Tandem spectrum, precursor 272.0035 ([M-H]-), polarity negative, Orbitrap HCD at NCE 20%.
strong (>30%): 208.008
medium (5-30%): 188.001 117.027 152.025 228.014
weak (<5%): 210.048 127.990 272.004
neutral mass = 273.0117
candidate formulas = C8H2F3N5O3 (-0.7 ppm), C9H6F2N3O3P (-2.6 ppm), C10H6ClF2N3O2 (-3.2 ppm), C13H7NO4S (+4.4 ppm); 16 CHNOPSFCl formulas within 5 ppm
formula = C10H6ClF2N3O2
precursor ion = C10H5ClF2N3O2-
groups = carboxylic acid, pyridine, pyrazole, aryl chloride
smiles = O=C(O)c1cnn(-c2ncccc2Cl)c1C(F)F
